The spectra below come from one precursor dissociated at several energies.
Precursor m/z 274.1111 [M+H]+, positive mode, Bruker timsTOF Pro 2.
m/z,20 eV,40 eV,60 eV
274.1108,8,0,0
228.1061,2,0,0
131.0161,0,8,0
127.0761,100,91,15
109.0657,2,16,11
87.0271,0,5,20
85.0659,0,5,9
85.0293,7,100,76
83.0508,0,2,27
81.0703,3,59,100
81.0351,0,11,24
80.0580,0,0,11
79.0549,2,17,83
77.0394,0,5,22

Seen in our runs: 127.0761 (C7H11O2+) tops the low-energy scan, 81.0703 (C6H9+) tops the high-energy scan.
{"fragments": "127.0761 C7H11O2+; 109.0657 C7H9O+; 87.0271 C4H7S+; 85.0293 C4H5O2+; 83.0508 C5H7O+; 81.0703 C6H9+; 81.0351 C5H5O+; 79.0549 C6H7+", "formula": "C12H19NO4S", "smiles": "O=C(CCC1CCCO1)NC1(C(=O)O)CCSC1"}
